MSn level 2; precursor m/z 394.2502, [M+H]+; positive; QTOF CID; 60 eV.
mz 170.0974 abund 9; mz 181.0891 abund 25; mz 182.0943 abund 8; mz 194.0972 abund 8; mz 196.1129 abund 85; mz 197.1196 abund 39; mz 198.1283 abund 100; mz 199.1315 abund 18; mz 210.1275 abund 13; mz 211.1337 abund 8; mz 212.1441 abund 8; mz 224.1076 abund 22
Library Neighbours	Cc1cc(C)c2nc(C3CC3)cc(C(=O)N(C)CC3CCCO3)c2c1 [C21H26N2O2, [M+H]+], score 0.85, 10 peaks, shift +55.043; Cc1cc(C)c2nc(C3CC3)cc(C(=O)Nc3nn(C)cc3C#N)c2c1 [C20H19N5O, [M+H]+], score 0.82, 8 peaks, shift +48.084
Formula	C24H31N3O2
Fragments	198.1283 C14H16N+, 196.1129 C14H14N+, 181.0891 C13H11N+
Smiles	N1(C(=O)c2c3c(nc4ccc(C)cc24)CCCC3)CCN(CC2CCOC2)CC1
